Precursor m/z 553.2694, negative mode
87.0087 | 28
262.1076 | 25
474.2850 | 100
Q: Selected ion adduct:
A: [M+Cl]-
Q: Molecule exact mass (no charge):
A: 518.2992
Q: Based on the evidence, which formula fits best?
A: C28H42N2O7
Q: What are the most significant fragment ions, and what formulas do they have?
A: 474.2850 C27H40NO6-
Q: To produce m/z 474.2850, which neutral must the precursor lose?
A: CH2ClNO
Q: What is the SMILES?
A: COC1CCC=C(C)C(=O)Nc2cc(O)cc(c2)CC(C)CC(OC)C(O)C(C)C=C(C)C1OC(N)=O
Q: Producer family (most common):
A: Streptomycetaceae
Q: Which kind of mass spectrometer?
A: Orbitrap ID-X
Q: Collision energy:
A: merged NCE 20/30/60
